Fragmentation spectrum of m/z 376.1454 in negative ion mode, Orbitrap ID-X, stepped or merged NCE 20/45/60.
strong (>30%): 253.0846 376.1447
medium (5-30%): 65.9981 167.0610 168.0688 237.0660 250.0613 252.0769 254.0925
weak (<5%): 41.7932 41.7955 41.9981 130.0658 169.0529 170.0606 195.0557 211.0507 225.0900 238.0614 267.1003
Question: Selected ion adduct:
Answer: [M-H]-
Question: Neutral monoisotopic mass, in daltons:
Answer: 377.1540
Question: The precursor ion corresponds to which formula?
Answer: C22H19FN3O2-
Question: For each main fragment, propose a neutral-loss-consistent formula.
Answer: 254.0925 C14H12N3O2-, 253.0846 C14H11N3O2-, 252.0769 C14H10N3O2-, 250.0613 C14H8N3O2-, 237.0660 C14H9N2O2-, 168.0688 C11H8N2-, 167.0610 C11H7N2-, 65.9981 C3NO-
Question: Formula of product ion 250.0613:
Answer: C14H8N3O2-
Question: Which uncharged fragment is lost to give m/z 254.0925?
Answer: C8H7F
Question: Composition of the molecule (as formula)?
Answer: C22H20FN3O2
Question: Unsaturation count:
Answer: 14
Question: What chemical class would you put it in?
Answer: Amino acids, peptides, and analogues
Question: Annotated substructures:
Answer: imide, benzene ring, indole, aryl fluoride
Question: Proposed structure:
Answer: Cc1[nH]c2ccccc2c1C1=C(NCCc2ccc(F)cc2)C(=O)N(C)C1=O
Question: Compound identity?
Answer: IM-12
